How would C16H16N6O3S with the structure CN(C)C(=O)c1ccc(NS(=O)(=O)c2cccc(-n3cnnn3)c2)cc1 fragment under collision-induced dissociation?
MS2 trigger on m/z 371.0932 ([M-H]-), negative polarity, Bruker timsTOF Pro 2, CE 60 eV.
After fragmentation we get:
* "207.0794","0.06"
* "206.0715","0.05"
* "205.0645","0.02"
* "163.0873","0.10"
* "161.0725","0.03"
* "148.0640","0.07"
* "147.0561","0.03"
* "119.0376","0.03"
* "116.0381","1.00"
* "115.0302","0.19"
